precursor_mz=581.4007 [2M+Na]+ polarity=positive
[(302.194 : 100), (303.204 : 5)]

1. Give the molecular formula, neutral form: C14H25N5O
2. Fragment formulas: 302.194 C14H25N5NaO+
3. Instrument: Bruker timsTOF Pro 2
4. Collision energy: 60 eV
5. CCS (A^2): 266.9
